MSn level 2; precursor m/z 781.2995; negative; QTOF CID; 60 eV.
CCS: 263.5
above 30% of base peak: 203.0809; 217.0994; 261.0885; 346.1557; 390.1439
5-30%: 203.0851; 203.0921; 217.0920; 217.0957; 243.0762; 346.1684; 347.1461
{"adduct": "[2M-H]-", "formula": "C22H21N3O4", "fragments": "346.1557 C21H20N3O2-; 261.0885 C13H13N2O4-; 243.0762 C13H11N2O3-; 217.0994 C12H13N2O2-; 203.0809 C11H11N2O2-", "groups": "carboxylic acid, amide, lactam, benzene ring, indole", "smiles": "O=C(NC(Cc1c[nH]c2ccccc12)C(=O)O)c1ccc(N2CCCC2=O)cc1"}
